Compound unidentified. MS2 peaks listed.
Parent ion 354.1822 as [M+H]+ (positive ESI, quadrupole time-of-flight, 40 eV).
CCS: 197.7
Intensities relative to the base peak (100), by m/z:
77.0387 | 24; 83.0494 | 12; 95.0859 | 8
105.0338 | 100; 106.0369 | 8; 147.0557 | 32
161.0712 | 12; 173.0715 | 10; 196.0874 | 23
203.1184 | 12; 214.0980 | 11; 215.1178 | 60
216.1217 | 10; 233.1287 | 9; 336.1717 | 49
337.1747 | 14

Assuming [M+H]+, subtracting the adduct gives 354.1822 - 1.0073 = 353.1749 Da for the neutral.
With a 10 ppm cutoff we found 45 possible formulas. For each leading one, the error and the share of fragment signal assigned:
C13H23N9OS +0.8 ppm, 86%
C20H23N3O3 +2.8 ppm, 94%
C14H24N7O2P +5.7 ppm, 91%
C13H20FN9O2 +7.1 ppm, 91%
Given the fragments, C20H23N3O3 is the most plausible formula (+2.8 ppm; RDBE 11).
With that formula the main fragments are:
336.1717 C20H22N3O2+, loss of water (H2O)
215.1178 C13H15N2O+, loss of C7H9NO2
203.1184 C12H15N2O+, loss of C8H9NO2
196.0874 C12H10N3+, loss of C8H14O3
147.0557 C8H7N2O+, loss of C12H17NO2
105.0338 C7H5O+, loss of C13H19N3O2; benzoyl
77.0387 C6H5+, loss of C14H19N3O3; phenyl
Candidate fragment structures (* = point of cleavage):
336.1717 *CCC(CC*)C(C)C(=O)Nc1ccc(NC(=O)c2ccccc2)nc1
147.0557 *c1ccc(NC(=O)C(*)C)cn1
105.0338 *C(=O)c1ccccc1
77.0387 *c1ccccc1
These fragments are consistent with N-{5-[2-(oxan-4-yl)propanamido]pyridin-2-yl}benzamide, C20H23N3O3 (CC(C(=O)Nc1ccc(NC(=O)c2ccccc2)nc1)C1CCOCC1).
